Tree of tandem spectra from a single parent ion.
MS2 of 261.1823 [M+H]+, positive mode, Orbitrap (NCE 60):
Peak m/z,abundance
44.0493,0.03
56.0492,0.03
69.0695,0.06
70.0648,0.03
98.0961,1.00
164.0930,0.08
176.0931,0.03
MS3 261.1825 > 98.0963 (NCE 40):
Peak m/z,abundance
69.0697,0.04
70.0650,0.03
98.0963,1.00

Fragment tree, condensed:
C13H21N6+ -(C7H9N5)-> C6H12N+
- What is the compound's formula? C13H20N6
- Report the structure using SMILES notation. CN(CC1CCNCC1)c1ncnc2c1cnn2C
